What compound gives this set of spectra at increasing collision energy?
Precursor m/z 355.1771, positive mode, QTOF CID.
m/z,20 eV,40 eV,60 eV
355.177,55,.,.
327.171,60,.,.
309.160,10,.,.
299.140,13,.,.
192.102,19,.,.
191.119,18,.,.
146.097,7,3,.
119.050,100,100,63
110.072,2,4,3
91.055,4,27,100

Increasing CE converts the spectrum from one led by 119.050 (C8H7O+) to one led by 91.055 (C7H7+).
How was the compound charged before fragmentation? [M+H]+
Formula: C19H22N4O3
Q: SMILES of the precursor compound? Cc1ccc(C(=O)NC2CC(C(=O)O)CC2n2cc(C3CC3)nn2)cc1
Name: (3S,4R)-3-(4-cyclopropyl-1H-1,2,3-triazol-1-yl)-4-(4-methylbenzamido)cyclopentane-1-carboxylic acid
